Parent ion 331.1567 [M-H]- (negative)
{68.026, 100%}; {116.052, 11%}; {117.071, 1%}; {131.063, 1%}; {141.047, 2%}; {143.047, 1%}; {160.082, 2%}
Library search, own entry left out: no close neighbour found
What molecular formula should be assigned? C20H20N4O
What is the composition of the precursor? C20H19N4O-
Determine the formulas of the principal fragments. 116.052 C8H6N-, 68.026 C2H2N3-
Deduced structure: O=C(NCc1ccccc1Cn1cncn1)C1CC1c1ccccc1
Which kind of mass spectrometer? Bruker timsTOF Pro 2
Which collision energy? 60 eV
Collision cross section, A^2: 185.6
